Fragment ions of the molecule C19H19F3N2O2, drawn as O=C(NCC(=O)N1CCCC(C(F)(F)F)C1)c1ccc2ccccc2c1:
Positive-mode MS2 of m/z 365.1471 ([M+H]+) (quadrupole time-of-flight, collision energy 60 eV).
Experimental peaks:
intense, >30% at m/z 127.0545 [C10H7+]	155.0495 [C11H7O+].
moderate, 5-30% at m/z 154.0843 [C6H11F3N+].
